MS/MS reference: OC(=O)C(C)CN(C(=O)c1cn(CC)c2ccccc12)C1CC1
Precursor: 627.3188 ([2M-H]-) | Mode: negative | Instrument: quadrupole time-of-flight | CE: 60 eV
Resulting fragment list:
质荷比          相对强度
144.0814     151
169.0405     24
198.0797     165
199.0873     240
200.1078     21
227.1190     1000
313.1550     108
Collision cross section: 237.5
